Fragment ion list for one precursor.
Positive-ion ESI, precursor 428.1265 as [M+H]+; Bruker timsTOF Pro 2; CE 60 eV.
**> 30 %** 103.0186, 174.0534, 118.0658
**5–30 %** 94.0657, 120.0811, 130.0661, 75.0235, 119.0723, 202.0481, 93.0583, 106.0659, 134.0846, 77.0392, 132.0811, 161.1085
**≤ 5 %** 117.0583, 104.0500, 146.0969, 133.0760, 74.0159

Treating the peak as [M+H]+ leaves a neutral of 428.1265 - 1.0073 = 427.1192 Da.
Formula: C19H20F3N3O3S, +3.5 ppm, RDBE 10 (one of 219 candidates at 10 ppm).
What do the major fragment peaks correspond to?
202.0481 C9H7F3NO+, loss of C10H14N2O2S
174.0534 C8H7F3N+, loss of C11H14N2O3S
132.0811 C9H10N+, loss of C10H11F3N2O3S
120.0811 C8H10N+, loss of C11H11F3N2O3S
94.0657 C6H8N+, loss of C13H13F3N2O3S
Bond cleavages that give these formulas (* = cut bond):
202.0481 *c1ccc(C(=O)NCC(F)(F)F)cc1
94.0657 *Nc1ccccc1
So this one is 4-{[3-(phenylamino)pyrrolidin-1-yl]sulfonyl}-N-(2,2,2-trifluoroethyl)benzamide, C19H20F3N3O3S, with SMILES O=C(NCC(F)(F)F)c1ccc(S(=O)(=O)N2CCC(Nc3ccccc3)C2)cc1.
